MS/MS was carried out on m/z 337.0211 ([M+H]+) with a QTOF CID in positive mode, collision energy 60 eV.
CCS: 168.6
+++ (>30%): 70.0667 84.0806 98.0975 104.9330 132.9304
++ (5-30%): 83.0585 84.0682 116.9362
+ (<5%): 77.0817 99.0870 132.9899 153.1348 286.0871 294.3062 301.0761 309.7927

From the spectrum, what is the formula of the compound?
C11H17BrN2O3S
Suggested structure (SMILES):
Brc1ccc(S(=O)(=O)N(C)C2CCCN(C)C2)o1
